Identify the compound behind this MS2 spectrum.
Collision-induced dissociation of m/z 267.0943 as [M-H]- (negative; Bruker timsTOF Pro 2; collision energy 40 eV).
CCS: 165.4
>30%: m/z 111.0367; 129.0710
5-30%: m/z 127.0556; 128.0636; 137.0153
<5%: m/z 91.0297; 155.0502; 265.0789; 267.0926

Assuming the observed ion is [M-H]-, M is 267.0943 + 1.0073 = 268.1016 Da.
Elemental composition C16H13FN2O (+1.4 ppm, RDBE 11), picked from 24 formulas within 10 ppm.
Subformula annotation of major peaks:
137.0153 C6H2FN2O-, loss of C10H10
129.0710 C10H9-, loss of C6H3FN2O
128.0636 C10H8-, loss of C6H4FN2O
127.0556 C10H7-, loss of C6H5FN2O
111.0367 C5H4FN2-, loss of C11H8O
Fragment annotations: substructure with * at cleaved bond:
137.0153 *C(=O)Nc1cncc(F)c1
129.0710 *C1C2Cc3ccccc3C12
128.0636 *C1C2Cc3ccccc3C12
127.0556 *C1C2Cc3ccccc3C12
Structure: c1ccc2c(c1)CC1C(C(=O)Nc3cncc(F)c3)C21 (C16H13FN2O).
